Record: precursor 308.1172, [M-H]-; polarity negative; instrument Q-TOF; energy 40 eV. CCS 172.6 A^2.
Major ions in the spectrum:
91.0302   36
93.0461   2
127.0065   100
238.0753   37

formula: C15H20ClN3O2
groups: amide; pyridine; piperidine; aryl chloride
smiles: CCCC(=O)N1CCCCC1C(=O)Nc1ncccc1Cl
